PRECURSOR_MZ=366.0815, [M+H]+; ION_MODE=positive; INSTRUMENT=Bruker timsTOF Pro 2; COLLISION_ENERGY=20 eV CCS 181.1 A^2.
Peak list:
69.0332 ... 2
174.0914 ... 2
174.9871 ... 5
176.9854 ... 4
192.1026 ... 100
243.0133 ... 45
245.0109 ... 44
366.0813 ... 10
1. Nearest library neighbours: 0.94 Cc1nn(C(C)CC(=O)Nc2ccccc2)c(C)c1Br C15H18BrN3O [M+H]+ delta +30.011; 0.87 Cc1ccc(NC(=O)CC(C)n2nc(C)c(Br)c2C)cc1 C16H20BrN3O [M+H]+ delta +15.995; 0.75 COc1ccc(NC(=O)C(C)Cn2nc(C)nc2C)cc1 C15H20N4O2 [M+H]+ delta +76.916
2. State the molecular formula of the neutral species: C16H20BrN3O2
3. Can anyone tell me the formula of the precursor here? C16H21BrN3O2+
4. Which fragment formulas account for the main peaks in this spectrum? 243.0133 C9H12BrN2O+; 192.1026 C11H14NO2+; 174.9871 C5H8BrN2+
5. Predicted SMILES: COc1ccc(NC(=O)CC(C)n2nc(C)c(Br)c2C)cc1
6. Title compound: 3-(4-bromo-3,5-dimethyl-1H-pyrazol-1-yl)-N-(4-methoxyphenyl)butanamide
